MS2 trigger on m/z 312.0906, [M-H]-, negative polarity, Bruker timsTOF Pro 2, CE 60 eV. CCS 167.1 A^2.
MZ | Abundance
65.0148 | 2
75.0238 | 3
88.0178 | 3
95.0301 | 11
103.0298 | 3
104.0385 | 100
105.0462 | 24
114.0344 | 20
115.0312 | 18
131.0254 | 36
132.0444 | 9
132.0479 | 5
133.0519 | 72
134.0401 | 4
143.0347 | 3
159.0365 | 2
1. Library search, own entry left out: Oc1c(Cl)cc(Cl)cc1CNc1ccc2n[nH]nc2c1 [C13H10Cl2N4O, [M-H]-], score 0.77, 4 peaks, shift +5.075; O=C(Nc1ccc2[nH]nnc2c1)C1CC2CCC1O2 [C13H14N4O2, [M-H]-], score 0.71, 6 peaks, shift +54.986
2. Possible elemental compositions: C15H12FN5O2 (+1.2 ppm), C10H12F5N5O (+5.4 ppm), C16H21Cl2NO (-6.8 ppm); 46 CHNOPSFCl formulas within 10 ppm
3. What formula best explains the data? C15H12FN5O2
4. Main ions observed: 134.0401 C8H5FN-; 133.0519 C6H5N4-; 132.0444 C8H6NO-; 114.0344 C8H4N-; 95.0301 C6H4F-
5. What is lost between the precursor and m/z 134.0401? C7H6N4O2
6. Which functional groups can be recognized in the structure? amide, benzene ring, aryl fluoride
7. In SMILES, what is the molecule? O=C(CNC(=O)c1cccc(F)c1)Nc1ccc2[nH]nnc2c1
